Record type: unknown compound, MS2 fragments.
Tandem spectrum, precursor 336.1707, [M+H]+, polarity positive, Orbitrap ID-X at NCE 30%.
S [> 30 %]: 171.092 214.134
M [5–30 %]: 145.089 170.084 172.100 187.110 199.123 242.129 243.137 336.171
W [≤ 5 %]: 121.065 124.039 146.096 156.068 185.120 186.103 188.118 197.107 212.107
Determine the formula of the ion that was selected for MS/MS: C20H22N3O2+. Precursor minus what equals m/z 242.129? C6H6O. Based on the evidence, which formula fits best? C20H21N3O2. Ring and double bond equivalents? 12. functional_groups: amide; benzene ring; indole. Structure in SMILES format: Cc1c(C=NNC(=O)C(C)Oc2ccccc2)c2ccccc2n1C.
